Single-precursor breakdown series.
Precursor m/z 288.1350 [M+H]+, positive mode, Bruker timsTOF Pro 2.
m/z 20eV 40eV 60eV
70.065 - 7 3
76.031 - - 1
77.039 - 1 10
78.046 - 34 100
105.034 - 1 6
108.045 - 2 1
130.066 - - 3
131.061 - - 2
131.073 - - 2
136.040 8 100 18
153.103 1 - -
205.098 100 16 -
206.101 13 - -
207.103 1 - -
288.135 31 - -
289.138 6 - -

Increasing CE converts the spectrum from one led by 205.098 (C11H13N2O2+) to one led by 78.046 (C6H6+).
Q: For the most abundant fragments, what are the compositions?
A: 205.098 C11H13N2O2+, 136.040 C7H6NO2+, 78.046 C6H6+
Q: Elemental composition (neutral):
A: C15H17N3O3
Q: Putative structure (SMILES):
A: Cc1cc(C2CCCN2Cc2ccccc2[N+](=O)[O-])no1
